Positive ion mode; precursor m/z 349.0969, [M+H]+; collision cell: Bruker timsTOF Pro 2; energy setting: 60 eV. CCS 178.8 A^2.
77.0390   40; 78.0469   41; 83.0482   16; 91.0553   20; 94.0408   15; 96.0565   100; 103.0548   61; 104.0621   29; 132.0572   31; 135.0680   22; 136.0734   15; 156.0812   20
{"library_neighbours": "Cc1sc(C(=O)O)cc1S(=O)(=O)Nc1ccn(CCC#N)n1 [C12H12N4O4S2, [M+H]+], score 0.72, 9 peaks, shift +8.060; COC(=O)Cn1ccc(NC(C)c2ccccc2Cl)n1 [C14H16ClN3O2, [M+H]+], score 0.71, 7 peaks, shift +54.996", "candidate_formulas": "C15H16N4O4S (+1.1 ppm), C9H22Cl2N6O2S (-1.7 ppm), C13H18F5O3P (-5.0 ppm), C12H26Cl2N2OS2 (+9.4 ppm); 108 CHNOPSFCl formulas within 10 ppm", "formula": "C15H16N4O4S", "fragments": "103.0548 C8H7+, 96.0565 C4H6N3+, 78.0469 C6H6+", "smiles": "CCc1ccc(S(=O)(=O)Nc2ccn(CCC#N)n2)cc1C(=O)O", "name": "5-{[1-(2-cyanoethyl)-1H-pyrazol-3-yl]sulfamoyl}-2-ethylbenzoic acid"}
